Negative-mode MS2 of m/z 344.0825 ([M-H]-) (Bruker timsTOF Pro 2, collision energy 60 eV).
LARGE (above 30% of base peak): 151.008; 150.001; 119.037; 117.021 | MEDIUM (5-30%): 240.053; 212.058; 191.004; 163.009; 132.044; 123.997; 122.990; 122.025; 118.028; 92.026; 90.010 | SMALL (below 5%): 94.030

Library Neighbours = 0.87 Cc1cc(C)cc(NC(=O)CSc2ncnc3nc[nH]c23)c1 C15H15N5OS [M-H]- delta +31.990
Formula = C15H15N5O3S
Smiles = COc1ccc(NC(=O)CSc2ncnc3[nH]cnc23)cc1OC
